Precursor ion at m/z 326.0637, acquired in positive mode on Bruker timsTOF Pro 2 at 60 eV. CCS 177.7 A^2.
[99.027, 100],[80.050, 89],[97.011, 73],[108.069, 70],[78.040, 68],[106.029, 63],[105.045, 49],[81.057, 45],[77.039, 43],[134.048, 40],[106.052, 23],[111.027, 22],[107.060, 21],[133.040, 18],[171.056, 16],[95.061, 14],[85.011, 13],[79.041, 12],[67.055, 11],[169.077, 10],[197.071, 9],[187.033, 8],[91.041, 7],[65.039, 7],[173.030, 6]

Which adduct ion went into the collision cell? [M+H]+. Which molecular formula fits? C13H15N3O3S2. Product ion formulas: 108.069 C6H8N2+, 99.027 C5H7S+, 97.011 C5H5S+. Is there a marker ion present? 77.039 = phenyl. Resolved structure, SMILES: CCc1ccc(S(=O)(=O)Nc2cccc(NC(N)=O)c2)s1.
